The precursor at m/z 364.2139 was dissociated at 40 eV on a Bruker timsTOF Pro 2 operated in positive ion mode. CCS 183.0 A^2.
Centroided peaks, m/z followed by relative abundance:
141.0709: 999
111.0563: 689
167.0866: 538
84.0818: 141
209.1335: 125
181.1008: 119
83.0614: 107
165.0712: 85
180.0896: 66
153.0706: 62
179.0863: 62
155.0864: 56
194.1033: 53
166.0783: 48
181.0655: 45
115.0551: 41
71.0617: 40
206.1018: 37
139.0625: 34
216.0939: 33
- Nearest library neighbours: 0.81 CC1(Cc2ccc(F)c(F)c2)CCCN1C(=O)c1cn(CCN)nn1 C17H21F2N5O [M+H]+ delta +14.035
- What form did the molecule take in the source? [M+H]+
- Mass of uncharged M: 363.2059
- Which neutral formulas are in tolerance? C18H34FNOS2 (+0.1 ppm), C21H25N5O (+2.0 ppm), C13H29N7O3S (+3.8 ppm), C10H27F2N7O5 (+6.7 ppm); 31 CHNOPSFCl formulas within 10 ppm
- Identify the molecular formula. C21H25N5O
- Which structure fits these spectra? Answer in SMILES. CC1(Cc2cccc3ccccc23)CCCN1C(=O)c1cn(CCN)nn1
